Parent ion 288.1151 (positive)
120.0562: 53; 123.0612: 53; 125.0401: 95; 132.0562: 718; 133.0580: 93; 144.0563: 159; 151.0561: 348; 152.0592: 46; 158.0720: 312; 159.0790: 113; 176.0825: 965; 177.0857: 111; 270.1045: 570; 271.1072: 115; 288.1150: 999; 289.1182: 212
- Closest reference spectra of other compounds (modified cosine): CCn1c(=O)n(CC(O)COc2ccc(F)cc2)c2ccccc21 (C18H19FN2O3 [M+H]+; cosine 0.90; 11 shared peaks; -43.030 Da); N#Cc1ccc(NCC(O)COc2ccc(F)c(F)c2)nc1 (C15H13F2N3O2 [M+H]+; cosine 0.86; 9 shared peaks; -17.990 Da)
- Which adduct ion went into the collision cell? [M+H]+
- Proposed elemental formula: C15H14FN3O2
- Structure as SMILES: N#Cc1ccc(NCC(O)COc2ccc(F)cc2)nc1
- Instrument: Bruker timsTOF Pro 2
- Energy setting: 20 eV
- Collision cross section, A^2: 171.7
